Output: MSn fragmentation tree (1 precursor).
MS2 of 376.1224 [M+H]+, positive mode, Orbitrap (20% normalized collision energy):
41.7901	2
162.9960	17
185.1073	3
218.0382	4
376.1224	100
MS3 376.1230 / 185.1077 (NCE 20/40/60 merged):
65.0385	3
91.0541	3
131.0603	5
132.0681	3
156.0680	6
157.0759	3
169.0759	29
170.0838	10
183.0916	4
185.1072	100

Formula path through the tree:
C20H18N5OS+, minus C8H5N3OS gives C12H13N2+
- Formula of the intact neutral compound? C20H17N5OS
- What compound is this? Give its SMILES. c12cc(C(=O)N3CC(n4c(C5CC5)nc5ccccc54)C3)ccc1nsn2
